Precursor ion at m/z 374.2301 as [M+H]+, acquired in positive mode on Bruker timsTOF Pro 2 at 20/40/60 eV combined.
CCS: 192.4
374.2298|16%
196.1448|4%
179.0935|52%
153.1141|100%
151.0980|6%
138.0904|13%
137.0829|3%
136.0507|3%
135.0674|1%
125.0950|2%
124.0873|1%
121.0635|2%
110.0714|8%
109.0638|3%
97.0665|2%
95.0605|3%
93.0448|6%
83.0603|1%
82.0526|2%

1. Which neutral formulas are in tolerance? C20H30F3NO2 (-0.1 ppm), C18H27N7O2 (+0.5 ppm), C17H34F3NO2S (-9.1 ppm); 38 CHNOPSFCl formulas within 10 ppm
2. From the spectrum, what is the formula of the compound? C18H27N7O2
3. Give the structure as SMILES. Cc1cc(NC(=O)NC2CCOC2c2cnn(C(C)C)c2)c(N(C)C)nn1
